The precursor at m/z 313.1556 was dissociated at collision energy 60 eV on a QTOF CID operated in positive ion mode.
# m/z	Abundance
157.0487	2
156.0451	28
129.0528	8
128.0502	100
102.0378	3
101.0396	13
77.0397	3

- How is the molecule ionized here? [M+H]+
- What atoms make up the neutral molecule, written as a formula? C18H20N2O3
- What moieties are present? carboxylic acid, amide, benzene ring, pyridine
- Tentative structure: O=C(O)CN(C(=O)c1cccc2cccnc12)C1CCCCC1
